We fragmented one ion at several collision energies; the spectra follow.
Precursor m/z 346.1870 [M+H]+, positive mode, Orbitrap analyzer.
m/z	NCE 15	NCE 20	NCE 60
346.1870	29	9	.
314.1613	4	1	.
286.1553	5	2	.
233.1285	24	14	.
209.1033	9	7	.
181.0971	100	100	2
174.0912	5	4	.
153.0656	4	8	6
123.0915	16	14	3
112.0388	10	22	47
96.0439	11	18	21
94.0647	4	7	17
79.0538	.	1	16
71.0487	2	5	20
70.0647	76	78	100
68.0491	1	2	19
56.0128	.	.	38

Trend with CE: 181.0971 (C9H13N2O2+) dominant early, 70.0647 (C4H8N+) dominant late.
1. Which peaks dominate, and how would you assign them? 233.1285 C13H17N2O2+; 181.0971 C9H13N2O2+; 96.0439 C5H6NO+; 94.0647 C6H8N+; 79.0538 C6H7+; 70.0647 C4H8N+; 68.0491 C4H6N+; 56.0128 C2H2NO+
2. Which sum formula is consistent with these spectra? C17H23N5O3
3. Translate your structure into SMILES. CCOc1ccccc1NC(=O)N1CCC(n2cc(COC)nn2)C1
